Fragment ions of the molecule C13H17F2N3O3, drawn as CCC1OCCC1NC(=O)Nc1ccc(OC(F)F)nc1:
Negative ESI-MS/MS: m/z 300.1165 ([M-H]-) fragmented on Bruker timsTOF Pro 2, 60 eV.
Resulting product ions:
m=65.016 h=3
m=84.026 h=3
m=91.030 h=14 C5H3N2-
m=92.015 h=5 C5H2NO-
m=108.033 h=100 C5H4N2O-
m=109.041 h=8 C5H5N2O-
m=111.036 h=9 C5H4FN2-
m=119.025 h=14 C6H3N2O-
m=159.038 h=10 C6H5F2N2O-
CCS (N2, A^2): 171.5
